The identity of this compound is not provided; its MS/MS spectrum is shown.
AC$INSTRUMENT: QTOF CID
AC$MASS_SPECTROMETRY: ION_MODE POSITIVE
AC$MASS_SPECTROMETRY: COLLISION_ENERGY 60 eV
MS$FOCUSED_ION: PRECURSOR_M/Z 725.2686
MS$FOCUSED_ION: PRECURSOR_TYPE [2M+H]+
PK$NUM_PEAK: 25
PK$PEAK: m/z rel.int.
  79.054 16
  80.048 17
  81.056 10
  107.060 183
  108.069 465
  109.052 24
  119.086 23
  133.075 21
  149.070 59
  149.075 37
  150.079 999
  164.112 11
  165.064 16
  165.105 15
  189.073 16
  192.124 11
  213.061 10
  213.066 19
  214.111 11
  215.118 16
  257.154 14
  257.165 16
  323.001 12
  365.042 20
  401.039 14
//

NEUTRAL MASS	362.1300
FRAGMENTS	150.079 C8H10N2O+, 149.070 C8H9N2O+, 108.069 C6H8N2+, 107.060 C6H7N2+
FORMULA	C18H22N2O4S
GROUPS	amide; methoxy; aniline nitrogen; sulfonamide; benzene ring
SMILES	COc1ccc(C(C)C)cc1S(=O)(=O)Nc1ccc(NC(C)=O)cc1
NAME	N-{4-[2-methoxy-5-(propan-2-yl)benzenesulfonamido]phenyl}acetamide
